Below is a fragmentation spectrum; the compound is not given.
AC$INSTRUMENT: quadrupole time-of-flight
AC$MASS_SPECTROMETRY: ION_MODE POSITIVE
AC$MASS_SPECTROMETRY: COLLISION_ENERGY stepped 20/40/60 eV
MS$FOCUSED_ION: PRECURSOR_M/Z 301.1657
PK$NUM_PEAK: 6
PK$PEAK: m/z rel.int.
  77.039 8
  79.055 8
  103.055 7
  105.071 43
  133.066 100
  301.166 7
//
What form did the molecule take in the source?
[M+H]+
Neutral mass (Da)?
300.1586
Propose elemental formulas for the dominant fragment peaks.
133.066 C9H9O+, 105.071 C8H9+, 103.055 C8H7+, 77.039 C6H5+
What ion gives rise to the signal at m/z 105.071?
C8H9+
Going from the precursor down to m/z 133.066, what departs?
C7H12N4O
Deduce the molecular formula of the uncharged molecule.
C16H20N4O2
Rings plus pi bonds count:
9
Molecular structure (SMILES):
Cc1cccc(C(=O)N2CCC(c3nc(=O)[nH][nH]3)CC2)c1C
